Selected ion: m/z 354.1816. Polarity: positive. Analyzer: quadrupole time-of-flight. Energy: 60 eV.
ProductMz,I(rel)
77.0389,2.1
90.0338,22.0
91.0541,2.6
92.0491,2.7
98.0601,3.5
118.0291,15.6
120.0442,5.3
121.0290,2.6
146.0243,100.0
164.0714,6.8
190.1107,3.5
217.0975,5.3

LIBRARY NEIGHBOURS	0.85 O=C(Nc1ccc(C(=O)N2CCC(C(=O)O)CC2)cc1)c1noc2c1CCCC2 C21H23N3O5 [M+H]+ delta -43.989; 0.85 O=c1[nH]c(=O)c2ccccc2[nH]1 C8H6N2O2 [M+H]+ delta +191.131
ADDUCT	[M+H]+
CANDIDATE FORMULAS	C12H25ClFN7O2 (+0.3 ppm), C20H23N3O3 (+1.1 ppm), C13H29ClN5O2P (-1.2 ppm), C11H28N7O2PS (-5.5 ppm), C18H20FN7 (-5.9 ppm); 46 CHNOPSFCl formulas within 10 ppm
FORMULA	C20H23N3O3
GROUPS	amide; benzene ring; pyrrolidine
SMILES	O=C(Nc1ccc(C(=O)N2CCCC2)cc1)c1noc2c1CCCCC2
